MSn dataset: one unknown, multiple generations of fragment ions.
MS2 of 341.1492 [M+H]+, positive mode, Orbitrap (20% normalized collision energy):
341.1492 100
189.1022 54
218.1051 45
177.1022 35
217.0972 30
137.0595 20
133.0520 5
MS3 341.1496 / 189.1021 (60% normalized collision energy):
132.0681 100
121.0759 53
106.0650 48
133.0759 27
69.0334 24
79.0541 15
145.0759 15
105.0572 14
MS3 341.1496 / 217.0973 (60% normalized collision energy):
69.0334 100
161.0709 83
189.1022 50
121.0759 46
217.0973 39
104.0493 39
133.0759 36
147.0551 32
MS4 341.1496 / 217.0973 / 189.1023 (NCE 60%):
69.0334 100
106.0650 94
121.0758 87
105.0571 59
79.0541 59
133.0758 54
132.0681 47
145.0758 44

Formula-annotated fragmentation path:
C19H21N2O4+, minus C8H8O3 gives C11H13N2O+
C19H21N2O4+, minus C7H8O2 gives C12H13N2O2+, minus CO gives C11H13N2O+
Empirical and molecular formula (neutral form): C19H20N2O4
Candidate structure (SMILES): COc1ccc(OCC(=O)Nc2ccc(N3CCCC3=O)cc2)cc1
